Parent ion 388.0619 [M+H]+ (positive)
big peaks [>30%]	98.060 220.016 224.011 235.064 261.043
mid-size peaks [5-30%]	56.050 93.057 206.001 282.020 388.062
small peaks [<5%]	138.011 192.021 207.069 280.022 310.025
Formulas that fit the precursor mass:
C12H20Cl2F4NO2P (+0.4 ppm), C10H17Cl2FN7O2P (+1.0 ppm), C19H15Cl2N3O2 (+1.3 ppm), C18H9N7O2S (+2.0 ppm), C20H15F2NOS2 (-4.4 ppm); 88 CHNOPSFCl formulas within 5 ppm
From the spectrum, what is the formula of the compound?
C19H15Cl2N3O2
Deduce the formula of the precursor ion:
C19H16Cl2N3O2+
Assigned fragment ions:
261.043 C13H10ClN2O2+; 235.064 C12H12ClN2O+; 93.057 C6H7N+
Putative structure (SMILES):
Cc1cc(C(=CNc2ccc(Cl)cc2)C(=O)Nc2ccc(Cl)cc2)on1
Compound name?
CCMI
Instrument:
Orbitrap ID-X
Which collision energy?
NCE 20
